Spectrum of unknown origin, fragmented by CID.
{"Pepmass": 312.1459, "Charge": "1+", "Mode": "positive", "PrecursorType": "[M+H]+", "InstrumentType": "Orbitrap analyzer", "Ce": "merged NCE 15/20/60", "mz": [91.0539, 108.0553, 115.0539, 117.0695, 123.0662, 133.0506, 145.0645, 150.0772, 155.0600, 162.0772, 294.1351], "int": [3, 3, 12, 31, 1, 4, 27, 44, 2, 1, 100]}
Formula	C16H17N5O2
Smiles	c1cccc2c1OCCC2(O)CNc1ncnc2c1ncn2C
